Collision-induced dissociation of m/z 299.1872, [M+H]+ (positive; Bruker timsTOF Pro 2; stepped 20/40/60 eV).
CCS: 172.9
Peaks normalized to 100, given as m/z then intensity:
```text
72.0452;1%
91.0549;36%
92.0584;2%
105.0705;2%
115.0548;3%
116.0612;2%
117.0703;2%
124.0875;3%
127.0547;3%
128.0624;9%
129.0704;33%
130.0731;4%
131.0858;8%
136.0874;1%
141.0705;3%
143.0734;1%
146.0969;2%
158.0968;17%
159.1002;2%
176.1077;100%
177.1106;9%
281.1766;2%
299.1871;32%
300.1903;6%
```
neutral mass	298.1794
precursor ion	C17H23N4O+
fragments	176.1077 C11H14NO+; 129.0704 C10H9+; 91.0549 C7H7+
diagnostic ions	91.0549 = benzyl/tropylium
formula	C17H22N4O
rdbe	9
groups	alcohol; tertiary amine; benzene ring; pyrrolidine
smiles	n12c(nnc1CN1CC(O)CC1c1ccccc1)CCCC2
name	5-phenyl-1-({5H,6H,7H,8H-[1,2,4]triazolo[4,3-a]pyridin-3-yl}methyl)pyrrolidin-3-ol
